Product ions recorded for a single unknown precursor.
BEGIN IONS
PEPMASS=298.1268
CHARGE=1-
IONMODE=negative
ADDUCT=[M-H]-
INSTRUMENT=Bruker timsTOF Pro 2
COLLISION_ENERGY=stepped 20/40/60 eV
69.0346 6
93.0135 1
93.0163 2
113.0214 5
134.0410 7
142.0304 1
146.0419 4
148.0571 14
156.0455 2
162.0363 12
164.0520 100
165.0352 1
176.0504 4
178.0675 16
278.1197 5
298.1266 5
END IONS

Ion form [M-H]-; neutral M computed as 298.1268 + 1.0073 = 299.1341.
formula_candidates=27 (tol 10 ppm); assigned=C15H19F2NO3; error=+2.6 ppm; rdbe=6
Fragment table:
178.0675 C10H9FNO-, loss of C5H9FO2
164.0520 C9H7FNO-, loss of C6H11FO2
162.0363 C9H5FNO-, loss of C6H13FO2
148.0571 C9H7FN-, loss of C6H11FO3
134.0410 C8H5FN-, loss of C7H13FO3
Match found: C15H19F2NO3 / O=C(CCc1cc(F)ccc1F)NCC1(O)CCOCC1
